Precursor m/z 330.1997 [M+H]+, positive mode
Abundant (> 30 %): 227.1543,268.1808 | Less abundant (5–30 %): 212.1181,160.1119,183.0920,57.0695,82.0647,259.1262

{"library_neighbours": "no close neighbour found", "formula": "C19H27N3S", "precursor_ion": "C19H28N3S+", "smiles": "N1=C(c2ccc(C(C)(C)C)cc2)C(SCC)=NC12CCNCC2", "instrument": "Orbitrap ID-X", "collision_energy": "NCE 60"}
